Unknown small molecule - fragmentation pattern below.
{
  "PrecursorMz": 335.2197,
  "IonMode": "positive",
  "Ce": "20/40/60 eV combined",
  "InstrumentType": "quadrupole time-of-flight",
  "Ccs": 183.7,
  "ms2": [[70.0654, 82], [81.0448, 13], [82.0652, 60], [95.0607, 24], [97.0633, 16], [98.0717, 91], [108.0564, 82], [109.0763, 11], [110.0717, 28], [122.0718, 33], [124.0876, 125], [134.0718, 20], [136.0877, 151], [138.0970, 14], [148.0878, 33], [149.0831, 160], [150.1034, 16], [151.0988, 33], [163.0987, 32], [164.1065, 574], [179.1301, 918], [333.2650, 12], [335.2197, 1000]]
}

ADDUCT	[M+H]+
FORMULA	C16H26N6O2
SMILES	Cc1cc(N2CCN(CC(=O)N3CCCC(C(N)=O)C3)CC2)n[nH]1
